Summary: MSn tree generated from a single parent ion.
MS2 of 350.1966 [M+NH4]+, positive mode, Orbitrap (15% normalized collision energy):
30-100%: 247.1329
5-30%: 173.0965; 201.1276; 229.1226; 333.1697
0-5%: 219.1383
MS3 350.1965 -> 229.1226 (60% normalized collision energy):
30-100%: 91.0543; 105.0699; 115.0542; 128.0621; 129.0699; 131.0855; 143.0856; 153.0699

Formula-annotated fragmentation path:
C19H28NO5+ -(C4H11NO3)-> C15H17O2+
Composition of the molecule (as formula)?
C19H24O5
Chemical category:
Lipids and lipid-like molecules > Prenol lipids > Terpene lactones
Biosynthetic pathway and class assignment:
Terpenoids / Sesquiterpenoids / Pseudoguaiane sesquiterpenoids
Assigned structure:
C=C(C)C(=O)OC1C2C(CC(C)C3C=CC(=O)C31C)OC(=O)C2C
Proposed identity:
Arnicolide D
Identify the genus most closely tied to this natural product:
Arnica
